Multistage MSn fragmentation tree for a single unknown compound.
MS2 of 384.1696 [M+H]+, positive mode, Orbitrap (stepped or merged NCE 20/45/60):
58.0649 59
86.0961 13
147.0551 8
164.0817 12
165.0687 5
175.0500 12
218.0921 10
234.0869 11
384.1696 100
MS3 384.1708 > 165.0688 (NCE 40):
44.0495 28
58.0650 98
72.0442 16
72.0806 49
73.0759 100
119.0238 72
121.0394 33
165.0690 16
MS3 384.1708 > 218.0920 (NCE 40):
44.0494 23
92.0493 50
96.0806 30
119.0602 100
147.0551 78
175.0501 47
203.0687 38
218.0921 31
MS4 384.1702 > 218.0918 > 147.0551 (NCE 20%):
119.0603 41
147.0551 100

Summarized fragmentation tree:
C16H26N5O4S+ -(C11H13N3O2)-> C5H13N2O2S+
{"formula": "C16H25N5O4S", "smiles": "Cc1oc(-c2[nH]ncc2C(=O)N(C)C)cc1S(=O)(=O)NCCCN(C)C", "name": "5-(4-{[3-(DIMETHYLAMINO)PROPYL]SULFAMOYL}-5-METHYLFURAN-2-YL)-N,N-DIMETHYL-1H-PYRAZOLE-4-CARBOXAMIDE"}
